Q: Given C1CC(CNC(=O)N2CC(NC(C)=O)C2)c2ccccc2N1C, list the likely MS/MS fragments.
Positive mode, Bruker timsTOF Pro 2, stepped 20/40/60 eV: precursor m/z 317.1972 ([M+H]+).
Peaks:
{91.054, 57} = C7H7+ / {115.087, 936} = C5H11N2O+ / {117.057, 73} = C8H7N+ / {118.065, 143} = C8H8N+ / {120.081, 165} = C8H10N+ / {130.066, 110} = C9H8N+ / {131.073, 109} = C9H9N+ / {132.081, 297} = C9H10N+ / {141.066, 231} = C6H9N2O2+ / {143.074, 64} = C10H9N+ / {144.081, 211} = C10H10N+ / {145.089, 154} = C10H11N+ / {158.097, 92} = C11H12N+ / {160.113, 507} = C11H14N+ / {177.138, 58} = C11H17N2+ / {203.119, 999} = C12H15N2O+ / {317.197, 57} = C17H25N4O2+
CCS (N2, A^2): 169.9
